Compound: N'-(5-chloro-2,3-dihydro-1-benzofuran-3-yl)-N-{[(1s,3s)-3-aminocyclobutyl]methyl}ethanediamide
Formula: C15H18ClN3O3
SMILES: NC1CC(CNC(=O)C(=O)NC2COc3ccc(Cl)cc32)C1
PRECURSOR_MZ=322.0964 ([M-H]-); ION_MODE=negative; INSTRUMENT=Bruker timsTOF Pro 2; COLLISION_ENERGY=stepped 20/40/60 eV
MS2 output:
|| mz || RA || Annotation ||
|| 126.9954 || 41.7 || C6H4ClO- ||
|| 140.0031 || 4.9 ||  ||
|| 141.0102 || 8.2 ||  ||
|| 151.9899 || 8.8 || C7H3ClNO- ||
|| 153.0112 || 7.5 || C8H6ClO- ||
|| 168.0220 || 100.0 || C8H7ClNO- ||
|| 251.0948 || 13.3 || C13H16ClN2O- ||
|| 322.0968 || 76.3 || C15H17ClN3O3- ||
